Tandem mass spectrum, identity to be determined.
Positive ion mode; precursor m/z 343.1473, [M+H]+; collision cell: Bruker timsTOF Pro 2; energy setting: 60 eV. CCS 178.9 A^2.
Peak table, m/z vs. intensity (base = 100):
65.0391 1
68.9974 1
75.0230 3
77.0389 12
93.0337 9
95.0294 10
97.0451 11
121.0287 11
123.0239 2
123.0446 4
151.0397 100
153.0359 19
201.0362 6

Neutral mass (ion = [M+H]+): 343.1473 - 1.0073 = 342.1400 Da.
Mass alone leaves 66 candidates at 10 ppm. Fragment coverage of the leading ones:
C16H20F2N2O4 +2.7 ppm, 100%
C12H19FN8OS +4.0 ppm, 99%
C19H19FN2O3 +6.0 ppm, 100%
Candidates C16H20F2N2O4 and C19H19FN2O3 explain the spectrum equally; C16H20F2N2O4 is correct (+2.7 ppm, RDBE 7).
Fragment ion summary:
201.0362 C9H7F2O3+, loss of C7H14N2O
123.0446 C7H7O2+, loss of C9H14F2N2O2
121.0287 C7H5O2+, loss of C9H16F2N2O2
93.0337 C6H5O+, loss of C10H16F2N2O3
77.0389 C6H5+, loss of C10H16F2N2O4; phenyl
75.0230 C6H3+, loss of C10H18F2N2O4
Everything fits O=C(NCc1cc2c(cc1OC(F)F)OCO2)NC1CCCCC1, a C16H20F2N2O4 molecule.
